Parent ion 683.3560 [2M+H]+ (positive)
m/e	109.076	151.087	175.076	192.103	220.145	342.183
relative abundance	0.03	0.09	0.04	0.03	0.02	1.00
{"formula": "C19H23N3O3", "precursor_ion": "C38H47N6O6+", "smiles": "Cc1n[nH]c(C)c1CCC(=O)N1CCCC1c1ccc2c(c1)OCO2", "instrument": "Bruker timsTOF Pro 2", "collision_energy": "20/40/60 eV combined", "ccs": "243.3"}
